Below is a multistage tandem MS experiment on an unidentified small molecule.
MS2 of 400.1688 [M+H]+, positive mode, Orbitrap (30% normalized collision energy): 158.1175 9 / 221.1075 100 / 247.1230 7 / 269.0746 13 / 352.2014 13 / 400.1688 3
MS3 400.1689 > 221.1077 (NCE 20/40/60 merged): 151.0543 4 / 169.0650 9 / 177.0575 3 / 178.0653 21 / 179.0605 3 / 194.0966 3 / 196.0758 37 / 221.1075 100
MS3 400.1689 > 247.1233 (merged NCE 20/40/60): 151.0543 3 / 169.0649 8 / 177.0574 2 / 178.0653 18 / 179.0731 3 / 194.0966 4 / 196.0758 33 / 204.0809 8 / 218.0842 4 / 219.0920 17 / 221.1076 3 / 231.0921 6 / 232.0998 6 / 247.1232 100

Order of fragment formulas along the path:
C21H26N3O3S+ -(C6H13NO3S)-> C15H13N2+
C21H26N3O3S+ -(C4H11NO3S)-> C17H15N2+
Q: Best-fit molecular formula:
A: C21H25N3O3S
Q: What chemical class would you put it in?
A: Organoheterocyclic compounds > Benzothiazepines
Q: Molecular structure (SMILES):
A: [O-][S+]1c2ccccc2N=C(N2CCN(CCOCCO)CC2)c2ccccc21
Q: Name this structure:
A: Quetiapine Sulfoxide
